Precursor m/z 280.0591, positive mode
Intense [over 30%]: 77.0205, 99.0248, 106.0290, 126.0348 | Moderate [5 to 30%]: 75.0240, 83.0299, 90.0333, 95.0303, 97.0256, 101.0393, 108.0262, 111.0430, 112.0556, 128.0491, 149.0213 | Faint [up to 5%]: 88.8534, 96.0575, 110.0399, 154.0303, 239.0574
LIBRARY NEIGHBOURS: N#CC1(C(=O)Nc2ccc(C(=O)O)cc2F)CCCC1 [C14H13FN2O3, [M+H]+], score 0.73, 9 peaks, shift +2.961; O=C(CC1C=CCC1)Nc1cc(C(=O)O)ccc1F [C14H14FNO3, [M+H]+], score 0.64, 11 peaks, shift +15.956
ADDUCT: [M+H]+
CANDIDATE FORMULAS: C11H9F4NO3 (-0.1 ppm), C10H18NO2PS2 (+0.6 ppm), C8H16ClF2NO3S (+3.9 ppm), C8H10FN3O7 (+5.5 ppm), C11H15ClFNO2S (+7.9 ppm); 43 CHNOPSFCl formulas within 10 ppm
FORMULA: C11H9F4NO3
GROUPS: carboxylic acid; amide; benzene ring; trifluoromethyl; aryl fluoride
SMILES: CC(C(=O)Nc1ccc(C(=O)O)cc1F)C(F)(F)F
INSTRUMENT: Bruker timsTOF Pro 2
COLLISION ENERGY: 60 eV
CCS: 153.8
